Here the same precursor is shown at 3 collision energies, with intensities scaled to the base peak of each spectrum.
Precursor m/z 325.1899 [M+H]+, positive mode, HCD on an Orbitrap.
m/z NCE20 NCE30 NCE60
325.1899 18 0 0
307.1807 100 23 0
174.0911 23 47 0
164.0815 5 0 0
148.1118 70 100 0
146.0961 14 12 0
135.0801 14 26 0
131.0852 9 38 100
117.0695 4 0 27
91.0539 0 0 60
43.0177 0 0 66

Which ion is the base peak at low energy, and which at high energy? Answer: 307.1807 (C20H23N2O+) and 131.0852 (C10H11+), respectively.
Q: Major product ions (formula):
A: 307.1807 C20H23N2O+, 174.0911 C11H12NO+, 148.1118 C10H14N+, 146.0961 C10H12N+, 135.0801 C9H11O+, 131.0852 C10H11+, 117.0695 C9H9+, 91.0539 C7H7+
Q: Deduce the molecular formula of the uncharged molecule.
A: C20H24N2O2
Q: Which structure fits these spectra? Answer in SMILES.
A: c1cccc(C2CCN(C(=O)NCc3ccc(C(C)O)cc3)C2)c1
